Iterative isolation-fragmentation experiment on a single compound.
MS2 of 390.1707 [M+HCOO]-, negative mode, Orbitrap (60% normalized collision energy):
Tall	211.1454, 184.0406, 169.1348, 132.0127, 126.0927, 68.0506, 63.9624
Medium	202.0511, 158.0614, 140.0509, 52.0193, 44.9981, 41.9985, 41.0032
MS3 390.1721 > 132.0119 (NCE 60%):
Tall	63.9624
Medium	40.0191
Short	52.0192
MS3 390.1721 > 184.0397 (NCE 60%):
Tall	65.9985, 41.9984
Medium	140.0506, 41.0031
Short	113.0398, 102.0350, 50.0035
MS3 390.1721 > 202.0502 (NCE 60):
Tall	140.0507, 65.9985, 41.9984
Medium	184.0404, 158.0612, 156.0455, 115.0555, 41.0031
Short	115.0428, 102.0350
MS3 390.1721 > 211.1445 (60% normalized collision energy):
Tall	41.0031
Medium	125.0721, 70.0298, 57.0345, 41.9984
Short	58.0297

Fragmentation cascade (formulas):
C16H28N3O6S- -(C12H22N2O4)-> C4H6NO2S-
C16H28N3O6S- -(C5H9NO4S)-> C11H19N2O2-
{"formula": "C15H27N3O4S", "smiles": "CC(C)N1C(=O)CN(C(=O)CC2(C)CCS(=O)(=O)N2)CC1(C)C"}
